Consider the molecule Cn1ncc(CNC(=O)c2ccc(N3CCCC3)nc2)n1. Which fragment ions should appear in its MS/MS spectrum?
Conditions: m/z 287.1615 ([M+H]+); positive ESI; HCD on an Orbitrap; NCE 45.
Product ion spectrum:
mz[70.065] = 9 (C4H8N+); mz[81.044] = 5 (C4H5N2+); mz[96.055] = 4 (C4H6N3+); mz[109.039] = 100; mz[109.076] = 6 (C6H9N2+); mz[127.050] = 6; mz[133.039] = 6 (C7H5N2O+); mz[136.087] = 12 (C7H10N3+); mz[152.082] = 5; mz[175.087] = 84 (C10H11N2O+); mz[178.097] = 27 (C9H12N3O+); mz[287.162] = 7 (C14H19N6O+)
